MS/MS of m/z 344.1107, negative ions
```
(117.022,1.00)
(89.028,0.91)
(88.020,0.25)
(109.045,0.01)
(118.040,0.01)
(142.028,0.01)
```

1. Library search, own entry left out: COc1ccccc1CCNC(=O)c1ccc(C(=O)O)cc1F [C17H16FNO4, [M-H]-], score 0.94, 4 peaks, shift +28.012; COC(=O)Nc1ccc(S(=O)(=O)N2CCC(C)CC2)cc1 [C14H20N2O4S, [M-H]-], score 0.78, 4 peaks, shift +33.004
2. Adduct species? [M-H]-
3. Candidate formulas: C19H17F2NO3 (+0.9 ppm), C9H24ClN7OS2 (+2.2 ppm), C16H21F2NO3S (-8.8 ppm); 67 CHNOPSFCl formulas within 10 ppm
4. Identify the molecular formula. C19H17F2NO3
5. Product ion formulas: 117.022 C7H3NO-
6. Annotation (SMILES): O=C(O)c1ccc(C(=O)NC2(Cc3cccc(F)c3)CCC2)c(F)c1
7. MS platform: Bruker timsTOF Pro 2
8. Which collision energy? 60 eV
9. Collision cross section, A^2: 189.2
